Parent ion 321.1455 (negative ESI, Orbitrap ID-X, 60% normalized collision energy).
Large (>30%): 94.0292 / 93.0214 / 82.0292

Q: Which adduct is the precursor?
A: [M-H]-
Q: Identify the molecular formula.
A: C16H22N2O5
Q: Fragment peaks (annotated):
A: 94.0292 C5H4NO-, 93.0214 C5H3NO-, 82.0292 C4H4NO-
Q: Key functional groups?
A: ester, amide, methoxy, pyridine
Q: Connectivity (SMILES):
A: C1(Oc2cc(C(=O)NCCCC(=O)OC)ccn2)CCOCC1
